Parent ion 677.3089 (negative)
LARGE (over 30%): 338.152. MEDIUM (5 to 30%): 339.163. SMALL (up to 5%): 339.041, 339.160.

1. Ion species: [2M-H]-
2. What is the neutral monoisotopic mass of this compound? 339.1583
3. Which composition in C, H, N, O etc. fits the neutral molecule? C19H21N3O3
4. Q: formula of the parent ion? C38H41N6O6-
5. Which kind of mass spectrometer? Bruker timsTOF Pro 2
6. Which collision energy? 20 eV
7. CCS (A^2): 268.0
